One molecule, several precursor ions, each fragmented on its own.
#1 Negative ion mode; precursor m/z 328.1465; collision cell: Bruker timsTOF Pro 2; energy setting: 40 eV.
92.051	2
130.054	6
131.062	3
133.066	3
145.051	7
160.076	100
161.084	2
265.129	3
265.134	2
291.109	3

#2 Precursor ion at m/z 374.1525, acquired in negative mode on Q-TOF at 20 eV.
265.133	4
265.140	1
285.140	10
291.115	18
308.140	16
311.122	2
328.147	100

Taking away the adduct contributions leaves 329.1538 from 328.1465 as [M-H]-; 329.1543 from 374.1525 as [M+HCOO]-.
formula: C18H20FN3O2
fragments: from the [M+HCOO]- precursor, 328.147 C18H19FN3O2-; 308.140 C18H18N3O2-; 285.140 C17H18FN2O-; 265.133 C17H17N2O-
smiles: CC(C)(C(=O)NCc1cccc(NC(N)=O)c1)c1ccccc1F
